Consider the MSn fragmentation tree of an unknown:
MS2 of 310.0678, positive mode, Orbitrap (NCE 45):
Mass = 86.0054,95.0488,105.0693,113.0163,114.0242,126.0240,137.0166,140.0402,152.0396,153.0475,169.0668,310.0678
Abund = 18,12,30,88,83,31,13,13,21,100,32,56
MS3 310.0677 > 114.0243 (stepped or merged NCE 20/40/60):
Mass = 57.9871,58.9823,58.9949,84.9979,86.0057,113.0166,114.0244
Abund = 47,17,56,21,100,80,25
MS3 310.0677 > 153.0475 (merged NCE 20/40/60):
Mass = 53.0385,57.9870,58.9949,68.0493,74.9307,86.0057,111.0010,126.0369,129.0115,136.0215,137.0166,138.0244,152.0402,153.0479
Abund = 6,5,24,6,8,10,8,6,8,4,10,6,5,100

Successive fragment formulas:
C13H16N3O2S2+ -(C9H10NO2S)-> C4H6N2S+
C13H16N3O2S2+ -(C6H7NO2S)-> C7H9N2S+
adduct	[M+H]+
formula	C13H15N3O2S2
smiles	O=S(=O)(NC1CCN(c2nccs2)C1)c1ccccc1
